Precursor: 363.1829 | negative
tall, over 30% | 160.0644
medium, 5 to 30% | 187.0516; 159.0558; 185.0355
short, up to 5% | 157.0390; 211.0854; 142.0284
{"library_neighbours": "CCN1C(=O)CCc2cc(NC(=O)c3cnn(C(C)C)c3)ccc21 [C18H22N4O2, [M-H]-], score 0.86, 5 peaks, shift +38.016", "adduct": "[M-H]-", "candidate_formulas": "C21H24N4O2 (+0.7 ppm), C18H25FN4O3 (-2.5 ppm), C14H21FN10O (+4.9 ppm); 49 CHNOPSFCl formulas within 10 ppm", "formula": "C21H24N4O2", "fragments": "187.0516 C10H7N2O2-; 185.0355 C10H5N2O2-; 160.0644 C9H8N2O-; 159.0558 C9H7N2O-; 157.0390 C9H5N2O-", "rdbe": "12", "smiles": "C#CCCC1(CCC(=O)Nc2ccc3c(c2)CCC(=O)N3CC2CC2)N=N1", "instrument": "Bruker timsTOF Pro 2", "collision_energy": "60 eV", "ccs": "196.2"}
